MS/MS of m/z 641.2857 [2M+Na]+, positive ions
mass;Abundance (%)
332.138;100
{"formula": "C18H19N3O2", "rdbe": "11", "instrument": "Bruker timsTOF Pro 2", "collision_energy": "20 eV", "ccs": "254.1"}
